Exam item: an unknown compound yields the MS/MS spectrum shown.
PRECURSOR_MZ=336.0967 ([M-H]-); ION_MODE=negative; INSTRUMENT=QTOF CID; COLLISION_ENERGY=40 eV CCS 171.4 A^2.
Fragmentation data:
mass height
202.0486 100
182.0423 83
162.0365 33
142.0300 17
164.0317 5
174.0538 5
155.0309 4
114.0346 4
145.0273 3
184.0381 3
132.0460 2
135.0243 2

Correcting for [M-H]-, the parent compound comes out at 336.0967 + 1.0073 = 337.1040 Da.
Against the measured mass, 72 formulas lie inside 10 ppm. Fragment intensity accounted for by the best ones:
C16H14F3N3O2 +0.5 ppm, 100%
C14H11N9O2 +1.2 ppm, 100%
C9H14F3N9S -1.5 ppm, 100%
Fragment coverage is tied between C16H14F3N3O2 and C14H11N9O2; the assignment is C16H14F3N3O2 (+0.5 ppm, RDBE 10).
Diagnostic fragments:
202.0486 C9H7F3NO-, loss of C7H6N2O
182.0423 C9H6F2NO-, loss of C7H7FN2O
174.0538 C8H7F3N-, loss of C8H6N2O2
164.0317 C9H4F2N-, loss of C7H9FN2O2
162.0365 C9H5FNO-, loss of C7H8F2N2O
155.0309 C8H5F2O-, loss of C8H8FN3O
145.0273 C7H4F3-, loss of C9H9N3O2
142.0300 C9H4NO-, loss of C7H9F3N2O
114.0346 C8H4N-, loss of C8H9F3N2O2
Candidate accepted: CC(C(=O)N1CCOc2ccc(C(F)(F)F)cc21)c1cncnc1, C16H14F3N3O2.
